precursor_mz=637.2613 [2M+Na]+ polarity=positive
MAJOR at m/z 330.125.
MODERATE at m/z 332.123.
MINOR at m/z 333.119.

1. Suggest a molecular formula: C15H21N3O2S
2. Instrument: Bruker timsTOF Pro 2
3. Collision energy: 40 eV
4. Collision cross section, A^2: 245.6
